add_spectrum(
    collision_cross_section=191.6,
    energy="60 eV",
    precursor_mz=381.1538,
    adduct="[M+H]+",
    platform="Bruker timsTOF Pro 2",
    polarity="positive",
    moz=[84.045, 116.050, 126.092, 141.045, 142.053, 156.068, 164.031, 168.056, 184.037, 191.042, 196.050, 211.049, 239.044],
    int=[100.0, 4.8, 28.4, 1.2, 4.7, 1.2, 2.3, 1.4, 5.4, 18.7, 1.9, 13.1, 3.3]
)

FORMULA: C18H19F3N4O2
SMILES: CC(C)N1CC(NC(=O)c2cccc(-n3nccc3C(F)(F)F)c2)CC1=O
